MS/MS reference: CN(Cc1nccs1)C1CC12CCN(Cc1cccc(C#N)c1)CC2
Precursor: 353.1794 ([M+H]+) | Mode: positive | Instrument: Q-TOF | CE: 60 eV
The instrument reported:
79.0548,"3" = C6H7+
80.0500,"3" = C5H6N+
80.0623,"3" = C6H8+
89.0391,"11" = C7H5+
94.0658,"4" = C6H8N+
98.0063,"3" = C4H4NS+
106.0655,"7" = C7H8N+
108.0810,"5" = C7H10N+
109.0885,"3" = C7H11N+
116.0498,"100" = C8H6N+
223.1236,"3" = C15H15N2+
